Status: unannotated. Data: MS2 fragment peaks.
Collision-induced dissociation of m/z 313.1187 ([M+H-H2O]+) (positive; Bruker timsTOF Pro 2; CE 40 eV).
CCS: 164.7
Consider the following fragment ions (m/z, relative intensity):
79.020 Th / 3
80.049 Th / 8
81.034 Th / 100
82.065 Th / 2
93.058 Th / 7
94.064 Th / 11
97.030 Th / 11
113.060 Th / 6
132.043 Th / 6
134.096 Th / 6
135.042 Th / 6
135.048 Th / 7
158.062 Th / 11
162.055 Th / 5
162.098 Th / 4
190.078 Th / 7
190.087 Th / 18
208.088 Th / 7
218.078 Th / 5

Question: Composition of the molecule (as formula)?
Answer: C17H18N2O5
Question: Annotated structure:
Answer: O=C(O)C1CCCN(C(=O)c2ccc(Cn3ccccc3=O)o2)C1
